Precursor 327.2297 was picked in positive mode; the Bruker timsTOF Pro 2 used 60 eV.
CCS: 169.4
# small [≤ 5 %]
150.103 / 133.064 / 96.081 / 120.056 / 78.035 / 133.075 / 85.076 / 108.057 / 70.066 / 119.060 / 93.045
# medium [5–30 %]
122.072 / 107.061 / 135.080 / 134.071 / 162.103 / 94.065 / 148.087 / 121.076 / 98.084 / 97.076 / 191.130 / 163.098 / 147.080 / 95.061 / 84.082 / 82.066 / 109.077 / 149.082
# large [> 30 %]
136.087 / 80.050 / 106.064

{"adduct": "[M+H]+", "neutral_mass": "326.2219", "formula": "C18H26N6", "rdbe": "9", "groups": "tertiary amine, aniline nitrogen, pyridine, piperazine, pyrimidine", "smiles": "CC(c1ccncc1)N(C)Cc1cnc(N2CCN(C)CC2)nc1", "name": "methyl({[2-(4-methylpiperazin-1-yl)pyrimidin-5-yl]methyl})[1-(pyridin-4-yl)ethyl]amine"}
